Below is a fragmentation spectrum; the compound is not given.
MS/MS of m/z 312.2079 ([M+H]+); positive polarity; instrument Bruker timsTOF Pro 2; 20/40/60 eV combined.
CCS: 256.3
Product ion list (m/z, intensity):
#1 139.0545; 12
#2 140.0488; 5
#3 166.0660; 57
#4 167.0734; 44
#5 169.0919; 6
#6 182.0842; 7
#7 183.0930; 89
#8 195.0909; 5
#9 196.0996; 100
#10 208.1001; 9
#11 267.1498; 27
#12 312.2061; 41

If [M+H]+ is correct, the neutral compound is 312.2079 - 1.0073 = 311.2006 Da.
Note: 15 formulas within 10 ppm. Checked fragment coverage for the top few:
C17H30NO2P -2.5 ppm, 64%
C19H25N3O +2.8 ppm, 98%
C18H30ClNO -3.1 ppm, 64%
C11H29N5O3S +4.9 ppm, 95%
Going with C19H25N3O here - most fragments fit it, +2.8 ppm off, RDBE 9.
Product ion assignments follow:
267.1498 C17H19N2O+, loss of dimethylamine or ethylamine (C2H7N)
196.0996 C13H12N2+, loss of C6H14NO
183.0930 C12H11N2+, loss of C7H15NO
167.0734 C12H9N+, loss of C7H17N2O
166.0660 C12H8N+, loss of C7H18N2O
Structural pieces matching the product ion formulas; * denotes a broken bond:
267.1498 *Cc1cccc(-c2ccc(NCC3CCCO3)nc2)c1
167.0734 *Cc1cccc(-c2ccc(*)nc2)c1
166.0660 *Cc1cccc(-c2ccc(*)nc2)c1
Formula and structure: C19H25N3O; CN(C)Cc1cccc(-c2ccc(NCC3CCCO3)nc2)c1
